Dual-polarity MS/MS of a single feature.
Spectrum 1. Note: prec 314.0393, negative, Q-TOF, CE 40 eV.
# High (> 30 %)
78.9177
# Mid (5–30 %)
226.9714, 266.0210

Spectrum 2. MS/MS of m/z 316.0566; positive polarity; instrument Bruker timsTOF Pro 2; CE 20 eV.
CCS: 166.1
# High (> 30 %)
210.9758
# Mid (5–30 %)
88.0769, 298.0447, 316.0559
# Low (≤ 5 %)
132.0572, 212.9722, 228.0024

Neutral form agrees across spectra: 315.0466 from 314.0393 as [M-H]-; 315.0493 from 316.0566 as [M+H]+.
Formula	C13H18BrNO3
Fragments	from the [M-H]- precursor, 266.0210 C12H13BrNO-, 78.9177 Br-
Smiles	CCc1ccc(Br)cc1C(=O)NC(C)(CO)CO
